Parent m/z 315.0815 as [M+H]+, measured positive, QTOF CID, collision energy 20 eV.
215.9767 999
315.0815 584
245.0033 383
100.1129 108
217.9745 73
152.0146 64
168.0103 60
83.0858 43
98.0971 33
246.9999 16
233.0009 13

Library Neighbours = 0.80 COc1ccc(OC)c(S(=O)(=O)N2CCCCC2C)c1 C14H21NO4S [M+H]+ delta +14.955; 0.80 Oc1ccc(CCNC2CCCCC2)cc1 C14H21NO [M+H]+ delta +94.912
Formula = C13H15FN2O4S
Fragments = 245.0033 C8H6FN2O4S+; 215.9767 C7H3FNO4S+; 152.0146 C7H3FNO2+; 100.1129 C6H14N+; 98.0971 C6H12N+; 83.0858 C6H11+
Groups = sulfonamide, benzene ring, aryl fluoride
Smiles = CCC1(C)CN(S(=O)(=O)c2cc3oc(=O)[nH]c3cc2F)C1
Name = 6-[(3-ethyl-3-methylazetidin-1-yl)sulfonyl]-5-fluoro-2,3-dihydro-1,3-benzoxazol-2-one
